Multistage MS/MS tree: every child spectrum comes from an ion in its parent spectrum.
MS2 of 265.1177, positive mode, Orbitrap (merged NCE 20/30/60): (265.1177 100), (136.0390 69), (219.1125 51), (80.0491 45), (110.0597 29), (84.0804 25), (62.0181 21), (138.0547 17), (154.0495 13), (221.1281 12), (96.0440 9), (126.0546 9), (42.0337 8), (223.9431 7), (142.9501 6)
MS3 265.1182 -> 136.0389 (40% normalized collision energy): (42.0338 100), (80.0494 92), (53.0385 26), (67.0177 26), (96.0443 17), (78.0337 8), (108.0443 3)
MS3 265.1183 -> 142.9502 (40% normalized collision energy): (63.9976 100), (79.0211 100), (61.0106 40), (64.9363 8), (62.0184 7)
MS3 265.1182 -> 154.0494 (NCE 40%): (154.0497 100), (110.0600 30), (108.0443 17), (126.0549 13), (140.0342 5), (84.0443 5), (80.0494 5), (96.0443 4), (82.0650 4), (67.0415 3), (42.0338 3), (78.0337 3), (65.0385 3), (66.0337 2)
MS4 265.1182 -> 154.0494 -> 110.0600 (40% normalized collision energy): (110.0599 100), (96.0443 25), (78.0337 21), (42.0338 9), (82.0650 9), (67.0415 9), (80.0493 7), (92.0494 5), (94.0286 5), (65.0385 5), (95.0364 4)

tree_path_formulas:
C13H17N2O4+ -(C6H11NO2)-> C7H6NO2+
C13H17N2O4+ -(C6H9NO)-> C7H8NO3+ -(CO2)-> C6H8NO+
1. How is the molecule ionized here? [M+H]+
2. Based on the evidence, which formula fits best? C13H16N2O4
3. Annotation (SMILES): Cn1ccc(C(=O)N2CCCCC2C(=O)O)cc1=O
4. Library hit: 1-(1-methyl-2-oxo-1,2-dihydropyridine-4-carbonyl)piperidine-2-carboxylic acid
